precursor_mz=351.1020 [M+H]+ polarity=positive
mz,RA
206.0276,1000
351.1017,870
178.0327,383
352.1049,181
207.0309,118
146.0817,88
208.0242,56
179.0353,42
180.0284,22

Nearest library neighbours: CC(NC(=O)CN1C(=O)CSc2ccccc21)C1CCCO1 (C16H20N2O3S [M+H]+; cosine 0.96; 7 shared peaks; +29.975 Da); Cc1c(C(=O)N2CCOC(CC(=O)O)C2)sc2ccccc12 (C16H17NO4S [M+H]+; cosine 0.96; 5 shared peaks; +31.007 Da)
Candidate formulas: C13H16F6O4 (-1.6 ppm), C16H18N2O5S (+3.1 ppm), C16H19ClN4OS (-6.0 ppm), C17H19FN2OS2 (+7.0 ppm), C15H17F3O6 (-8.6 ppm); 113 CHNOPSFCl formulas within 10 ppm
Formula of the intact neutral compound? C16H18N2O5S
Assign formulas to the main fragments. 206.0276 C10H8NO2S+, 178.0327 C9H8NOS+, 146.0817 C6H12NO3+
List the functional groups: ester; amide; morpholine; furan; thiazole
Name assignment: 2-(morpholin-4-yl)-2-oxoethyl 2-[2-(5-methylfuran-2-yl)-1,3-thiazol-4-yl]acetate
Proposed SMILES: Cc1ccc(-c2nc(CC(=O)OCC(=O)N3CCOCC3)cs2)o1
Which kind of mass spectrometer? Bruker timsTOF Pro 2
Collision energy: 20 eV
Collision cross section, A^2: 178.7
